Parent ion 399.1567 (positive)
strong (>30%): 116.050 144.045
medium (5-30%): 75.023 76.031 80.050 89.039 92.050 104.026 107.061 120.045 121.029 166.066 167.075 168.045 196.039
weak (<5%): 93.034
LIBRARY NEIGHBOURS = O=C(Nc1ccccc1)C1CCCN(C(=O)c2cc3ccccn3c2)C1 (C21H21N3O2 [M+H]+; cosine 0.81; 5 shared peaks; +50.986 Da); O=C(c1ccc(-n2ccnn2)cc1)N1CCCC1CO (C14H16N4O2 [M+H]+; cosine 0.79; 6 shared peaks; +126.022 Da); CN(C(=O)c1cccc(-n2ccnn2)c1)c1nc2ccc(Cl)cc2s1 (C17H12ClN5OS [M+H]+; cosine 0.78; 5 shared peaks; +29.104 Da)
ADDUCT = [M+H]+
NEUTRAL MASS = 398.1491
FORMULA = C22H18N6O2
PRECURSOR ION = C22H19N6O2+
SMILES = O=C(NCc1ccncc1)c1ccc(NC(=O)c2cccc(-n3ccnn3)c2)cc1
NAME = N-(4-{[(pyridin-4-yl)methyl]carbamoyl}phenyl)-3-(1H-1,2,3-triazol-1-yl)benzamide
INSTRUMENT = Bruker timsTOF Pro 2
COLLISION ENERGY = 60 eV
CCS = 189.5
